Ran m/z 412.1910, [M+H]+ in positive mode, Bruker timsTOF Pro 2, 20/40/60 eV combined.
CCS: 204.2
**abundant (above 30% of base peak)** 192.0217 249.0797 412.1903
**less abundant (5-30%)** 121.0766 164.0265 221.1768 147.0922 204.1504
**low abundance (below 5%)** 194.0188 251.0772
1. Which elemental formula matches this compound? C22H26ClN5O
2. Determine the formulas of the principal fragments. 249.0797 C13H14ClN2O+; 192.0217 C10H7ClNO+; 121.0766 C7H9N2+
3. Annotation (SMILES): Cc1[nH]c2ccc(Cl)cc2c1C(=O)NC(C)CN1CCN(c2ccccn2)CC1
4. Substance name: 5-chloro-2-methyl-N-{1-[4-(pyridin-2-yl)piperazin-1-yl]propan-2-yl}-1H-indole-3-carboxamide
